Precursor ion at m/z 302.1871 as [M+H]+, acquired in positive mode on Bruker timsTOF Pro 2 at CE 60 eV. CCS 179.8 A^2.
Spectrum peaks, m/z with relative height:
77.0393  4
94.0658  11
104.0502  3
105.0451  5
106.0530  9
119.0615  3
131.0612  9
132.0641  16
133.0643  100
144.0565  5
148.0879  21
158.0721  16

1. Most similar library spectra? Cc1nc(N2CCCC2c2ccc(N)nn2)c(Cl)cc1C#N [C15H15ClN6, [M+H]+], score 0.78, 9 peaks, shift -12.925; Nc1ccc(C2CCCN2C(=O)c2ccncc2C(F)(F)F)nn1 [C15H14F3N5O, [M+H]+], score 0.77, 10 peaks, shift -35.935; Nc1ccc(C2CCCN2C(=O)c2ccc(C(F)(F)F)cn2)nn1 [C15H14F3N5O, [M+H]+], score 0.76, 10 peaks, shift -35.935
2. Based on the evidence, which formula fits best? C17H23N3O2
3. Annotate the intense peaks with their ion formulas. 158.0721 C9H8N3+; 148.0879 C8H10N3+; 144.0565 C8H6N3+; 131.0612 C8H7N2+; 94.0658 C6H8N+
4. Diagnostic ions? 77.0393 = phenyl
5. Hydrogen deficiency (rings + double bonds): 8
6. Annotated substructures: amide, aniline nitrogen, nitrile, benzene ring
7. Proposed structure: CCC(OC1CCCC1)C(=O)Nc1cc(C#N)ccc1NC
